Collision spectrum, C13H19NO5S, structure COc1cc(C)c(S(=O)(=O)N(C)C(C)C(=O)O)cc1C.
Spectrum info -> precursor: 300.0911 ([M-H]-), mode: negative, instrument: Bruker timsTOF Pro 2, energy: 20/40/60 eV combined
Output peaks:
over 30%	199.043 [C9H11O3S-]
5 to 30%	120.057 [C8H8O-] 135.081 [C9H11O-] 184.020 [C8H8O3S-] 228.070 [C10H14NO3S-] 300.091 [C13H18NO5S-]
up to 5%	136.053
